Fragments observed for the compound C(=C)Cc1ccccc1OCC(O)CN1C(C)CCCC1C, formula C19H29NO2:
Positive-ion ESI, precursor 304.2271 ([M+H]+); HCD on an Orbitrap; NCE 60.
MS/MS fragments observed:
126.127 100 C8H16N+
55.054 82 C4H7+
112.112 47 C7H14N+
58.065 44 C3H8N+
56.049 30 C3H6N+
91.054 30 C7H7+
152.143 15 C10H18N+
98.096 14 C6H12N+
74.060 12 C3H8NO+
154.158 9 C10H20N+
69.069 9 C5H9+
107.048 8 C7H7O+
117.069 8 C9H9+
84.080 8 C5H10N+
